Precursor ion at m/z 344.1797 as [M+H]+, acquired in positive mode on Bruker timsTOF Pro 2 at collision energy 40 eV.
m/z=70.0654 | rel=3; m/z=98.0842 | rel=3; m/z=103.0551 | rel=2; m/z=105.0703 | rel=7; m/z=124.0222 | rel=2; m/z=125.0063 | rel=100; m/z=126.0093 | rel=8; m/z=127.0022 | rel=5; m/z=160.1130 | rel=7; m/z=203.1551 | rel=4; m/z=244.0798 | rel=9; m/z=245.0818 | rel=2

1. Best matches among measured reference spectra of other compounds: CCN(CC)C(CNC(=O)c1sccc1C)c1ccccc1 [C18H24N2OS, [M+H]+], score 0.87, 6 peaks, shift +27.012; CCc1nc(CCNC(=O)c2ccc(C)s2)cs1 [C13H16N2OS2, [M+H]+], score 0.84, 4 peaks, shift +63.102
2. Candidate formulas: C19H25N3OS (+1.7 ppm), C18H27ClFNO2 (+2.9 ppm), C14H25F4N3S (+5.5 ppm), C15H25N3O6 (-5.6 ppm); 41 CHNOPSFCl formulas within 10 ppm
3. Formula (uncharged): C19H25N3OS
4. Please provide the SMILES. Cc1ccc(C(=O)NC(CN2CCN(C)CC2)c2ccccc2)s1
